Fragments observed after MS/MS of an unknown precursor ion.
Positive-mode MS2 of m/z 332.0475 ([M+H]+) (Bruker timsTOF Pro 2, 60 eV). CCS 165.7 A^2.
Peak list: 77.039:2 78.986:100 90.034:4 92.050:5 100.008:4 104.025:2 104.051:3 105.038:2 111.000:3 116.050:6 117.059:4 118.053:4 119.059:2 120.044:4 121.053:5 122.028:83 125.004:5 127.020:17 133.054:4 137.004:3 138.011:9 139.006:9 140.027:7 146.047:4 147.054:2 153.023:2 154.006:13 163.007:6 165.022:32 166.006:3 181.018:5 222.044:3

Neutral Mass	331.0394
Precursor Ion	C12H15ClN3O4S+
Fragments	181.018 C8H6ClN2O+; 154.006 C5H4N3OS+; 122.028 C3H8NO2S+; 111.000 C6H4Cl+; 78.986 CH3O2S+
Diagnostic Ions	77.039 = phenyl
Formula	C12H14ClN3O4S
Rdbe	7
Groups	methoxy, sulfonamide, benzene ring, aryl chloride
Smiles	CN(Cc1nc(-c2cccc(Cl)c2OC)no1)S(C)(=O)=O
Name	N-{[3-(3-chloro-2-methoxyphenyl)-1,2,4-oxadiazol-5-yl]methyl}-N-methylmethanesulfonamide
